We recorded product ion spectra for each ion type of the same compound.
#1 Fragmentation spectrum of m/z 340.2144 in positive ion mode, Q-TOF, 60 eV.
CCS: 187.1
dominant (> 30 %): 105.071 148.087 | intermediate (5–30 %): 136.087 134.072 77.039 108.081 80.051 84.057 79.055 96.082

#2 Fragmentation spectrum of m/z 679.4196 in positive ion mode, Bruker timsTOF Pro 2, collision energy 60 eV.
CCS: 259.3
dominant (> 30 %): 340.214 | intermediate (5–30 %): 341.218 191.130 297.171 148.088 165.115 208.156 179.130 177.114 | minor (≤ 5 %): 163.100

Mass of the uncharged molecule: 339.2071 from 340.2144 as [M+H]+; 339.2062 from 679.4196 as [2M+H]+.
Q: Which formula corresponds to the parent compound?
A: C19H25N5O
Q: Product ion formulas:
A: from the [M+H]+ precursor, 148.087 C8H10N3+; 136.087 C7H10N3+; 134.072 C7H8N3+; 105.071 C8H9+; 77.039 C6H5+
Q: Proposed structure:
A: Cc1nnc(C2CN(C)CC23CN(C(=O)Cc2ccccc2C)C3)[nH]1
Q: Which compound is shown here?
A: 1-[6-methyl-8-(5-methyl-4H-1,2,4-triazol-3-yl)-2,6-diazaspiro[3.4]octan-2-yl]-2-(2-methylphenyl)ethan-1-one
